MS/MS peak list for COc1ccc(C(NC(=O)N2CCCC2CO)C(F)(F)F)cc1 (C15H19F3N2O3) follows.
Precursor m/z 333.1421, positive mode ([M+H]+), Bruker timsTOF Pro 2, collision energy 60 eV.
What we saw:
strong (>30%): 139.0558 189.0530 [C9H8F3O+]
medium (5-30%): 84.0812 [C5H10N+] 102.0916 [C5H12NO+]
weak (<5%): 91.0547 [C7H7+] 96.0374 109.0453
